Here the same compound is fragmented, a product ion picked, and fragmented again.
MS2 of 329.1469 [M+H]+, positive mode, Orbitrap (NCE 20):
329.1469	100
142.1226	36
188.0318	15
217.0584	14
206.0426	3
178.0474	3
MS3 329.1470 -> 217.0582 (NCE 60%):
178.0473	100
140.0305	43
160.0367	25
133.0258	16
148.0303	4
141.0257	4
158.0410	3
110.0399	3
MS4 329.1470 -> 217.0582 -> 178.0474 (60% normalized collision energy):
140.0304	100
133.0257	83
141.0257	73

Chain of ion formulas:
C16H20F3N2O2+ -(C7H12O)-> C9H8F3N2O+ -(C2HN)-> C7H7F3NO+
{"formula": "C16H19F3N2O2", "smiles": "O=C(Cc1cc(C(F)(F)F)ccn1)N1CC(C2CCOCC2)C1"}
